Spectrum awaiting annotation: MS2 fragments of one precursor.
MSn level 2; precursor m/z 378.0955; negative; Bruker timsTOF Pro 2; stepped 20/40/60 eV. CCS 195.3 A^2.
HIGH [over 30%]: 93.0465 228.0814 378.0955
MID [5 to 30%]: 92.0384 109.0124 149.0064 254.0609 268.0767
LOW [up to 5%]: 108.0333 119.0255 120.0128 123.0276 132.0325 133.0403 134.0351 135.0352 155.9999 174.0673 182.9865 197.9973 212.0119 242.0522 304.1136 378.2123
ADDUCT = [M-H]-
NEUTRAL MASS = 379.1024
FORMULA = C17H21N3O3S2
RDBE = 9
GROUPS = amide, sulfonamide, thioether, benzene ring, pyridine
SMILES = CC(C)(C)NS(=O)(=O)c1ccc(NC(=O)CSc2ccccc2)nc1
